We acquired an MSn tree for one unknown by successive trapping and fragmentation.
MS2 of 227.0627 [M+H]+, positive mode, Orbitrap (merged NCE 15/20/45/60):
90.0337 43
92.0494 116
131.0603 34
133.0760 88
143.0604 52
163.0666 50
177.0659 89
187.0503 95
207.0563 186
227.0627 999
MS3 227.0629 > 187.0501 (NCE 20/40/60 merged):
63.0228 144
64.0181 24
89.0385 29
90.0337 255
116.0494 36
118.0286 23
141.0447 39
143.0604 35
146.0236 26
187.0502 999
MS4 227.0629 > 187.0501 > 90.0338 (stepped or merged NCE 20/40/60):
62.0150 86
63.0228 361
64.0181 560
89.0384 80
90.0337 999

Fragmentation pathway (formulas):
C10H9F2N2O2+ -(F2H2)-> C10H7N2O2+
1. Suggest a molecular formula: C10H8F2N2O2
2. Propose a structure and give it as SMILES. Cn1c(C(F)F)nc2cc(C(=O)O)ccc21
